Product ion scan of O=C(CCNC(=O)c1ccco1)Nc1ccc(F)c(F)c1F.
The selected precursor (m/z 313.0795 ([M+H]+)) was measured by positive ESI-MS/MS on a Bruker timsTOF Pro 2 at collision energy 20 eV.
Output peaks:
95.011 9
95.013 8
124.040 85
166.051 100 C8H8NO3+
169.060 3
202.050 3
Collision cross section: 166.8
